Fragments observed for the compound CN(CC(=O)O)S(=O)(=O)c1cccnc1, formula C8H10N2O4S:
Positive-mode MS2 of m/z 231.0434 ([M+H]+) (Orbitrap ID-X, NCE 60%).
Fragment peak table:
44.0493 [6%]; 52.0305 [4%]; 53.0384 [7%]; 68.0492 [6%]; 78.0335 [14%]; 79.0413 [100%]; 80.0491 [17%]; 96.0440 [8%]
